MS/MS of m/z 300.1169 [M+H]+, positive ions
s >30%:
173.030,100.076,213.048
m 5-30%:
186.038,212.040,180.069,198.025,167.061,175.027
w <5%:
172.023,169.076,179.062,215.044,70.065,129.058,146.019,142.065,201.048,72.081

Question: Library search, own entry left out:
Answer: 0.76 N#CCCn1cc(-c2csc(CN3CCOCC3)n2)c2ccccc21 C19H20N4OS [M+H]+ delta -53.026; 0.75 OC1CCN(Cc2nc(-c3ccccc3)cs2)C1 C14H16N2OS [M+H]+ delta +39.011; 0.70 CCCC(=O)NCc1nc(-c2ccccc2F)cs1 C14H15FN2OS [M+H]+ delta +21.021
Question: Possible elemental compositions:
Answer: C16H17N3OS (+1.3 ppm), C12H17N3O6 (-7.1 ppm), C8H13F4N7O (-7.2 ppm); 33 CHNOPSFCl formulas within 10 ppm
Question: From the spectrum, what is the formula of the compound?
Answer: C16H17N3OS
Question: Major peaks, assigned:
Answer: 213.048 C12H9N2S+; 212.040 C12H8N2S+; 198.025 C11H6N2S+; 100.076 C5H10NO+
Question: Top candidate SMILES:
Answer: c1ccc2c(-c3csc(CN4CCOCC4)n3)c[nH]c2c1
Question: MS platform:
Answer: Bruker timsTOF Pro 2
Question: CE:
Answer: 40 eV
Question: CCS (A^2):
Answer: 170.4
